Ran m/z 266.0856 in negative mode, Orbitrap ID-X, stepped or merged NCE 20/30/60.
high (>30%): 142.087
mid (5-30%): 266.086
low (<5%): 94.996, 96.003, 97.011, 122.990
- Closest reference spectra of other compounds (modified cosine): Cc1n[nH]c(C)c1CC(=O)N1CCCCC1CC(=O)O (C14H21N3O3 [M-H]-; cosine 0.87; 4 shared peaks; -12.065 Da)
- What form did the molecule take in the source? [M-H]-
- Which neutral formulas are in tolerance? C13H17NO3S (-0.1 ppm), C11H19F2NS2 (+0.7 ppm), C13H15ClFN3 (-3.7 ppm), C7H18N5O2PS (+3.7 ppm), C10H15F2NO5 (+3.9 ppm); 9 CHNOPSFCl formulas within 5 ppm
- Which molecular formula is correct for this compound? C13H17NO3S
- Note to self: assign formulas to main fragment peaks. 142.087 C7H12NO2-; 122.990 C6H3OS-; 94.996 C5H3S-
- Note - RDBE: 6
- Structure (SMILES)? O=C(O)CC1CCN(C(=O)Cc2cccs2)CC1
